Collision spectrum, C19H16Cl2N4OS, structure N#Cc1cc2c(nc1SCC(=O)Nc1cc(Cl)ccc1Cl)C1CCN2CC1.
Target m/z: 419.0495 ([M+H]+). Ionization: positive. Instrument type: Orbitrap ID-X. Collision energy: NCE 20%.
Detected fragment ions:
'419.0498','100';
'258.0695','9';
'230.0383','9';
'391.0184','9';
'230.0747','4';
'202.0435','3';
'363.0233','2'
